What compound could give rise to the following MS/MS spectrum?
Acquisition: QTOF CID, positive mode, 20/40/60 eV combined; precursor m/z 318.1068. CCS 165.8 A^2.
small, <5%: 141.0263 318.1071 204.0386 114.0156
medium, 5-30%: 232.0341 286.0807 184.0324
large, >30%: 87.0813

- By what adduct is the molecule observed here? [M+H]+
- NEUTRAL_LOSSES: CH4O (methanol) to 286.0807
- Empirical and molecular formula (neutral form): C13H14F3N3O3
- Deduced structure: CCC(C)(OC)c1nc(-c2ccc(C(F)(F)F)[nH]c2=O)no1
